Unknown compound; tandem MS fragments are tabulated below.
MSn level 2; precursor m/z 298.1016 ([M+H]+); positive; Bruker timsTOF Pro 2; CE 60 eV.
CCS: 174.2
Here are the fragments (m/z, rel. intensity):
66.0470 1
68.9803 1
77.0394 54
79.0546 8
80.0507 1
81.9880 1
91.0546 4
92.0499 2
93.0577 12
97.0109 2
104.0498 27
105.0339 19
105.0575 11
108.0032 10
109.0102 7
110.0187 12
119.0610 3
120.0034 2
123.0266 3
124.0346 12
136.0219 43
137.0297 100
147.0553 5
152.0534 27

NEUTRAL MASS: 297.0936
DIAGNOSTIC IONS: 77.0394 = phenyl
FORMULA: C16H15N3OS
SMILES: CSc1cccc(NCc2nnc(-c3ccccc3)o2)c1
